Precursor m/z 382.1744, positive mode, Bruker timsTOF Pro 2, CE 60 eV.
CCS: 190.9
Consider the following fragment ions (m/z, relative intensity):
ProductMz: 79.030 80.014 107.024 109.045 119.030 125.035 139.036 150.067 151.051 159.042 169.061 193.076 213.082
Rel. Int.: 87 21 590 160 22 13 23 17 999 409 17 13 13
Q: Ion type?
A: [M+H]+
Q: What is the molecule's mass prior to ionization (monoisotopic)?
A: 381.1664
Q: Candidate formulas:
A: C19H22F3N3O2 (+1.9 ppm), C17H19N9O2 (+2.5 ppm), C21H29ClFNS (-5.8 ppm); 82 CHNOPSFCl formulas within 10 ppm
Q: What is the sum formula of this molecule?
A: C19H22F3N3O2
Q: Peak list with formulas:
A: 159.042 C8H6F3+; 151.051 C7H7N2O2+; 109.045 C7H6F+; 107.024 C5H3N2O+
Q: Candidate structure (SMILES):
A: CC(C)CN(Cc1cccc(C(F)(F)F)c1)C(=O)c1cn2c(n1)COCC2
